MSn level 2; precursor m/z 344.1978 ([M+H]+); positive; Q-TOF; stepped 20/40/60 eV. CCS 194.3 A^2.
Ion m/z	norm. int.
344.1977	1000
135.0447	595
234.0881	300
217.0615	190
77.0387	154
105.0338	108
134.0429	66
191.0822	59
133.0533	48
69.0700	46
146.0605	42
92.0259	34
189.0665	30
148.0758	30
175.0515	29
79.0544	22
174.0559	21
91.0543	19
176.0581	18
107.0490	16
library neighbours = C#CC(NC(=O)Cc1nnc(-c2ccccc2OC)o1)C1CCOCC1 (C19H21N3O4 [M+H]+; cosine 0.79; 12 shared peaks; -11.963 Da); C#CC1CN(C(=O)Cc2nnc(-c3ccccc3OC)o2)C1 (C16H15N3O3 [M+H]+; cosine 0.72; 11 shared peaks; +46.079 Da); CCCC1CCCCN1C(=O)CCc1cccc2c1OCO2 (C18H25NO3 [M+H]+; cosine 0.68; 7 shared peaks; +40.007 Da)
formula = C19H25N3O3
fragments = 234.0881 C11H12N3O3+, 217.0615 C11H9N2O3+, 191.0822 C10H11N2O2+, 189.0665 C10H9N2O2+, 105.0338 C7H5O+, 92.0259 C4H2N3+, 77.0387 C6H5+, 69.0700 C5H9+
smiles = COc1ccccc1-c1nnc(CC(=O)NC2CC(C)CC(C)C2)o1
